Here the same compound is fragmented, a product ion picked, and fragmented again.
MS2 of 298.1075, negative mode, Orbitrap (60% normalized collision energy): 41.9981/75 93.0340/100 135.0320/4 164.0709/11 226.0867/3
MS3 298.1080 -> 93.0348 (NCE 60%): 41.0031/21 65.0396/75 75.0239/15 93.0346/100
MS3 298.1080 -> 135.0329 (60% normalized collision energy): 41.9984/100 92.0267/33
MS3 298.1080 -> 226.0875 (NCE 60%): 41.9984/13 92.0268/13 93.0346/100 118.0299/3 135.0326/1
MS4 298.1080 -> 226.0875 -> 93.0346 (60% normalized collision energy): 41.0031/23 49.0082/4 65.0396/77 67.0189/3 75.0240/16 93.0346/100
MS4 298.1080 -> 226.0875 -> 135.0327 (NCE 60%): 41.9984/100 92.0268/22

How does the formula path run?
C17H16NO4- -(C11H11NO3)-> C6H5O-
C17H16NO4- -(C10H11O2)-> C7H5NO2-
C17H16NO4- -(C3H4O2)-> C14H12NO2- -(C8H7NO)-> C6H5O-
C17H16NO4- -(C3H4O2)-> C14H12NO2- -(C7H7)-> C7H5NO2-
Q: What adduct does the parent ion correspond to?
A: [M-H]-
Q: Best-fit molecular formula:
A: C17H17NO4
Q: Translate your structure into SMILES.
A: CCOc1ccc(C(=O)NCc2cccc(C(=O)O)c2)cc1
